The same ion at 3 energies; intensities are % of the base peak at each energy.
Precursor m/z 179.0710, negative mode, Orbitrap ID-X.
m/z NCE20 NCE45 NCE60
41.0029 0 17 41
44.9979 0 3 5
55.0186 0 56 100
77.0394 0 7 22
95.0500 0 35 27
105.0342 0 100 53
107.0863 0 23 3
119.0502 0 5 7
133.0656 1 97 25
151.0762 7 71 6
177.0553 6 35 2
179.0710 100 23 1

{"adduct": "[M-H]-", "fragments": "151.0762 C9H11O2-; 133.0656 C9H9O-; 107.0863 C8H11-; 105.0342 C7H5O-; 95.0500 C6H7O-; 77.0394 C6H5-", "formula": "C10H12O3", "name": "6-ethyl-2,4-dihydroxy-3-methylbenzaldehyde", "smiles": "CCc1cc(O)c(C)c(O)c1C=O"}
